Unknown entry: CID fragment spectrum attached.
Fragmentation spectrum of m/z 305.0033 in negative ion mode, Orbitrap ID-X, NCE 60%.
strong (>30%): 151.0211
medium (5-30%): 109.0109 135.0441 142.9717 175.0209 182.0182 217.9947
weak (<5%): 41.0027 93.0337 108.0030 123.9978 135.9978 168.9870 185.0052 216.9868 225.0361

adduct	[M-H]-
formula	C15H11ClO3S
groups	carboxylic acid; ketone; benzene ring; aryl chloride
smiles	CC(=O)c1ccc(Sc2ccc(Cl)cc2C(=O)O)cc1
name	2-[(4-acetylphenyl)sulfanyl]-5-chlorobenzoic acid
